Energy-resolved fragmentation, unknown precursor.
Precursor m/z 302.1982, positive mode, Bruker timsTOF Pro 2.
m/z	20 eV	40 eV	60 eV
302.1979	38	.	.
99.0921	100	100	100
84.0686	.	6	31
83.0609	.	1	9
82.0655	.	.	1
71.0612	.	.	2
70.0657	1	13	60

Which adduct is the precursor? [M+H]+. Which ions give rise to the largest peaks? 99.0921 C5H11N2+, 84.0686 C4H8N2+, 70.0657 C4H8N+. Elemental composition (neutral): C16H23N5O. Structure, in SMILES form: CN1CCNCC1C(=O)N1CCc2nc(C3CC3)ncc2C1.
